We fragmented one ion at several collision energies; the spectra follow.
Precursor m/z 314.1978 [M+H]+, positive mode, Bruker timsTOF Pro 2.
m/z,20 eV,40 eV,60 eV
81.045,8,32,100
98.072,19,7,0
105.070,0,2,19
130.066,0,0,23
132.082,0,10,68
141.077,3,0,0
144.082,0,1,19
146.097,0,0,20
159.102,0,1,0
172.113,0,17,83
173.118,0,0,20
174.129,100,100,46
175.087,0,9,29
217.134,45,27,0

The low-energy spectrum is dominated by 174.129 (C12H16N+), the high-energy spectrum by 81.045 (C4H5N2+).
Chemical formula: C17H23N5O. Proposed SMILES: CC(NC(=O)NCc1cc[nH]n1)c1cccc(N2CCCC2)c1. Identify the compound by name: 3-[(1H-pyrazol-3-yl)methyl]-1-{1-[3-(pyrrolidin-1-yl)phenyl]ethyl}urea.
